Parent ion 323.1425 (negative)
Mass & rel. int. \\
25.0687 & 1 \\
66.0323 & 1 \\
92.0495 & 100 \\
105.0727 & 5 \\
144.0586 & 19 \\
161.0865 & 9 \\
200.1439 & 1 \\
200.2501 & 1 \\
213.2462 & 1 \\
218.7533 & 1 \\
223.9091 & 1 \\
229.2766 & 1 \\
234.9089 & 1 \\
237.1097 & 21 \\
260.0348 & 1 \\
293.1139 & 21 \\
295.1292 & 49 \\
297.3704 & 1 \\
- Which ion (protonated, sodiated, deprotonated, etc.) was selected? [M-H]-
- Possible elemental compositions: C9H18F6N6 (+0.2 ppm), C19H20N2O3 (+7.4 ppm), C14H29O4PS (-8.1 ppm); 43 CHNOPSFCl formulas within 10 ppm
- Top-ranked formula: C19H20N2O3
- Structure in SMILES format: Cc1cccc(CN(Cc2ccccn2)C(=O)C2CC2C(=O)O)c1
- Common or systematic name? rac-(1R,2R)-2-{[(3-methylphenyl)methyl][(pyridin-2-yl)methyl]carbamoyl}cyclopropane-1-carboxylic acid
- Instrument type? Bruker timsTOF Pro 2
- Energy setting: 40 eV
- CCS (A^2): 201.3
